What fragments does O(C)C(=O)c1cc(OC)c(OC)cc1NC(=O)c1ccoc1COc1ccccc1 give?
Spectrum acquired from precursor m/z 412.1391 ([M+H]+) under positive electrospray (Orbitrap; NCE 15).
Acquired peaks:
minor (up to 5%): [192.066; 206.081]
intermediate (5 to 30%): [180.066; 201.055; 212.092; 242.081; 259.084; 274.108]
dominant (over 30%): [286.071; 318.097]
